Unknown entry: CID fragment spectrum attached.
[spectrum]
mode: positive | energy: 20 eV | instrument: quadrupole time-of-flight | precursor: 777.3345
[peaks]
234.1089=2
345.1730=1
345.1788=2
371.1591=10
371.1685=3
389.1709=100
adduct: [2M+H]+
neutral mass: 388.1634
precursor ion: C40H49N4O12+
fragments: 389.1709 C20H25N2O6+; 371.1591 C20H23N2O5+
formula: C20H24N2O6
rdbe: 10
groups: carboxylic acid; amide; methoxy; benzene ring
smiles: COc1cc2c(cc1OC)C(CC(=O)O)N(C(=O)Cc1c(C)noc1C)CC2
